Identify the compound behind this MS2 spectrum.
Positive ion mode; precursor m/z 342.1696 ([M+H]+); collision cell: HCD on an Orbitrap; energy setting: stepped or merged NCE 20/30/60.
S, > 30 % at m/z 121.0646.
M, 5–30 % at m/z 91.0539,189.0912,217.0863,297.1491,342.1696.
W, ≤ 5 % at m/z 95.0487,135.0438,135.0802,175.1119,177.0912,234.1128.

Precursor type [M+H]+; M(neutral) = 342.1696 - 1.0073 = 341.1623 Da.
5 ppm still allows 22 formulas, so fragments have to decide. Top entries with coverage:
C20H23NO4 -1.1 ppm, 100%
C15H24ClN5O2 +1.4 ppm, 100%
C14H24N5O3P +1.9 ppm, 100%
C13H23N7O2S -3.1 ppm, 100%
C17H24FNO5 -4.5 ppm, 96%
Result: C20H23NO4 (-1.1 ppm, RDBE 10). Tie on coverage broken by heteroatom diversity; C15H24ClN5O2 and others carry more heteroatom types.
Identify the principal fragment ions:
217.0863 C13H13O3+, loss of C7H11NO
189.0912 C12H13O2+, loss of C8H11NO2
135.0802 C9H11O+, loss of C11H13NO3
121.0646 C8H9O+, loss of C12H15NO3
91.0539 C7H7+, loss of C13H17NO4; benzyl/tropylium
Compound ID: 2-[(2,2-dimethyl-2,3-dihydro-1-benzofuran-7-yl)oxy]-N-[(3-methoxyphenyl)methyl]acetamide; molecular formula C20H23NO4; SMILES c1(CNC(=O)COc2cccc3c2OC(C)(C)C3)cccc(OC)c1
